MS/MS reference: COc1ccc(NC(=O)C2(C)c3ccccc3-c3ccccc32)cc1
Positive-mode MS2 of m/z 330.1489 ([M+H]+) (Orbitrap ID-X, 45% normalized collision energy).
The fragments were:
major (30-100%): m/z 179.0856 [C14H11+]; 181.1013 [C14H13+]
moderate (5-30%): m/z 122.0599 [C7H8NO+]; 166.0778 [C13H10+]
minor (0-5%): m/z 165.0702 [C13H9+]; 178.0782 [C14H10+]
